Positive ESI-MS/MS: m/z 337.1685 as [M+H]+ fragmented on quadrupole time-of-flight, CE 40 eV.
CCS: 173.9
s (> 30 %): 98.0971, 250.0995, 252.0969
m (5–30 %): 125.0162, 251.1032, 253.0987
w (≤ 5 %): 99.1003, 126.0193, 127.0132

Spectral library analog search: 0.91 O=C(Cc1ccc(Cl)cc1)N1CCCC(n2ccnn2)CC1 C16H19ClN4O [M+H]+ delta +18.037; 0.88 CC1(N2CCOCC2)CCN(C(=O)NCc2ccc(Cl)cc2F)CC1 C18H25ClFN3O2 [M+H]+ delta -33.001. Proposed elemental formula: C18H25ClN2O2. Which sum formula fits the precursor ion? C18H26ClN2O2+. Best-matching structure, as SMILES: O=C(Cc1ccccc1Cl)N1CCCCC1CN1CCOCC1.
